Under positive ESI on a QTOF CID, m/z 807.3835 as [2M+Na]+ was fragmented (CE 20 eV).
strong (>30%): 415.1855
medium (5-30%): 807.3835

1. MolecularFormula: C21H24N6O2
2. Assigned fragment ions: 415.1855 C21H24N6NaO2+
